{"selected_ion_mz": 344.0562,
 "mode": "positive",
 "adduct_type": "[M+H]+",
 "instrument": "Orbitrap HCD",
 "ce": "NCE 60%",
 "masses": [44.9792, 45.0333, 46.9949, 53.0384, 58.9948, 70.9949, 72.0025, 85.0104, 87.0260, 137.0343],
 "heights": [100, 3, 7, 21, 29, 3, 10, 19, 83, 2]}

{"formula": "C15H12F3NO3S", "smiles": "CSC1(C(=O)Nc2ccc3oc(C(F)(F)F)cc(=O)c3c2)CC1"}
